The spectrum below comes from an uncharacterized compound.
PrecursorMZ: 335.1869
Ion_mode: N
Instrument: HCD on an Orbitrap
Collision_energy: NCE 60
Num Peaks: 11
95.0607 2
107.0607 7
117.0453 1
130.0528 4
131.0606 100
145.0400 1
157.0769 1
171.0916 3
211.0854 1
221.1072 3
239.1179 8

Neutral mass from [M-H]-: 335.1869 + 1.0073 = 336.1942 Da.
My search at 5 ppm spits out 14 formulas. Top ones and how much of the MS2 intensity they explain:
C10H22F2N10O -1.3 ppm, 14%
C13H21FN10 +2.1 ppm, 92%
C20H24N4O -2.5 ppm, 98%
C12H26ClFN8 -3.3 ppm, 17%
C13H29N4O4P +4.6 ppm, 13%
The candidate C20H24N4O wins on explained fragment intensity; error -2.5 ppm, RDBE 11.
Consistent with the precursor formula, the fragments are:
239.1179 C15H15N2O-, loss of C5H8N2
171.0916 C11H11N2-, loss of C9H12N2O
131.0606 C8H7N2-, loss of C12H16N2O
130.0528 C8H6N2-, loss of C12H17N2O
107.0607 C6H7N2-, loss of C14H16N2O
Proposed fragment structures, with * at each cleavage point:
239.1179 *C1Nc2ccccc2NC2=C1C(=O)CC(C)(C)C2
Which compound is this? 11-(1,5-dimethyl-1H-pyrazol-4-yl)-3,3-dimethyl-3,4,10,11-tetrahydro-2H-dibenzo[b,e][1,4]diazepin-1-ol, C20H24N4O, SMILES Cc1c(C2Nc3ccccc3NC3=C2C(=O)CC(C)(C)C3)cnn1C.
